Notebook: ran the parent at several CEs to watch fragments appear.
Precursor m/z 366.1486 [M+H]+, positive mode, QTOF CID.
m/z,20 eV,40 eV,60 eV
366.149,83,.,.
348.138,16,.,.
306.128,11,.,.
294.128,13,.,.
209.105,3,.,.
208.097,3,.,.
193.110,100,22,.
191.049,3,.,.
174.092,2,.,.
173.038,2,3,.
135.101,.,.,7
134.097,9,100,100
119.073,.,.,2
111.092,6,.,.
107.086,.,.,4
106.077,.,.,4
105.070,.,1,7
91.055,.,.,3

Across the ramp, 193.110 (C11H15NO2+) is the base peak at the low end and 134.097 (C9H12N+) at the high end.
- Major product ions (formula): 348.138 C17H22N3O3S+; 306.128 C15H20N3O2S+; 294.128 C14H20N3O2S+; 193.110 C11H15NO2+; 134.097 C9H12N+
- Top-ranked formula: C17H23N3O4S
- Which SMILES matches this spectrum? CCn1cc(S(=O)(=O)N(CCC(=O)O)c2cc(C)cc(C)c2)nc1C
